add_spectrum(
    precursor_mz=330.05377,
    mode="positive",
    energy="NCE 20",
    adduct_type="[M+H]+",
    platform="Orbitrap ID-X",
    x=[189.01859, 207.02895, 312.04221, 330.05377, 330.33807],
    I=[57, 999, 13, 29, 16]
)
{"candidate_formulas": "C13H13F2N3OS2 (-1.0 ppm), C16H12FN3S2 (+2.5 ppm), C8H16F4NO4PS (-2.7 ppm), C17H12ClNO4 (+3.1 ppm), C23H7NO2 (-3.6 ppm); 42 CHNOPSFCl formulas within 5 ppm", "formula": "C17H12ClNO4", "smiles": "Cc1ccc(Cl)cc1NC(=O)c1cc2ccc(O)cc2oc1=O"}
